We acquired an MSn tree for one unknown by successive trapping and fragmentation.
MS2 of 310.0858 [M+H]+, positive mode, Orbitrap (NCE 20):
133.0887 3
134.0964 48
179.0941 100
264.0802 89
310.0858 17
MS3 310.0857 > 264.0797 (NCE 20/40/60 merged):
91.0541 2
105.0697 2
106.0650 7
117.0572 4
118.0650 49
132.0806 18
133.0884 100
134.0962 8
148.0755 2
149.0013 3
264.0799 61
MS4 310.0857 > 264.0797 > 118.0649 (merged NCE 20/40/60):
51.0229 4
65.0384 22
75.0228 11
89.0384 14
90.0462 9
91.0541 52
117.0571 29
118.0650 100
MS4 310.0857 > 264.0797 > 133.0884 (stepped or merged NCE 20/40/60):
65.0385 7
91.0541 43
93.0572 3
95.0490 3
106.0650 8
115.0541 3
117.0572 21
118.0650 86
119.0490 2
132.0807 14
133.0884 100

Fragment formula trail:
C13H16N3O4S+ -(CH2O2)-> C12H14N3O2S+ -(C4H6N2O2S)-> C8H8N+
C13H16N3O4S+ -(CH2O2)-> C12H14N3O2S+ -(C3H3N2O2S)-> C9H11N+
Elemental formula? C13H15N3O4S
Write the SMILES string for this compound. CC(C)(C(=O)O)c1ccc(NS(=O)(=O)c2cnc[nH]2)cc1
